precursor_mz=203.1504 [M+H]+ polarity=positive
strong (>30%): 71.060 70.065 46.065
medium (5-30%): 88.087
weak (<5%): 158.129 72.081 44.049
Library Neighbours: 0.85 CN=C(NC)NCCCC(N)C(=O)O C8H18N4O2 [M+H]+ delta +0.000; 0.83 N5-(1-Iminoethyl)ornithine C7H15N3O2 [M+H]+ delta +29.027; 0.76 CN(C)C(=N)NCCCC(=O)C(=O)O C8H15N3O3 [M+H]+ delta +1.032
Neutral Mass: 202.1430
Formula: C8H18N4O2
Rdbe: 2
Class: Carboxylic acids and derivatives / Amino acids, peptides, and analogues
Smiles: CN(C)C(N)=NCCCC(N)C(=O)O
Name: (2S)-2-amino-5-[(N,N-dimethylcarbamimidoyl)amino]pentanoic acid
Reported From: Vicia faba, Caenorhabditis elegans
Instrument: Orbitrap ID-X
Collision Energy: NCE 60%
